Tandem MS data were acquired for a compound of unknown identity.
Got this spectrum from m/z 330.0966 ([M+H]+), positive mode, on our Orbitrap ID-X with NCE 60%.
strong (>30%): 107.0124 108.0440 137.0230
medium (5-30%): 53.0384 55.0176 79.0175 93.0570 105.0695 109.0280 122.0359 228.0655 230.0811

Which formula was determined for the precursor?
C17H16NO6+
Give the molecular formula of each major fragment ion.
137.0230 C7H5O3+; 108.0440 C6H6NO+; 107.0124 C6H3O2+; 79.0175 C5H3O+; 55.0176 C3H3O+
Suggest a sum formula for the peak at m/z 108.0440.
C6H6NO+
Q: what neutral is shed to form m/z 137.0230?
C10H11NO3
Which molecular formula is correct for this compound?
C17H15NO6
Anyone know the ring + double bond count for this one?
11
Assigned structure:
O=C(O)CCC(=O)Nc1ccc(Oc2ccc3c(c2)OCO3)cc1
